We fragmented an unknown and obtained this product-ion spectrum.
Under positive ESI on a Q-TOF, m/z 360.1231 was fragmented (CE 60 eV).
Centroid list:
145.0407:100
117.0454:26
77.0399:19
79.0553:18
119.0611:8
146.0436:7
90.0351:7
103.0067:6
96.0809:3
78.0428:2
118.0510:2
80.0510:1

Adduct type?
[M+H]+
What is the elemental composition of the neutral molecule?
C17H18ClN5O2
Please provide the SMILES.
O=C(NC1CC(Cn2cc(Cl)cn2)CC1O)c1c[nH]c2ncccc12
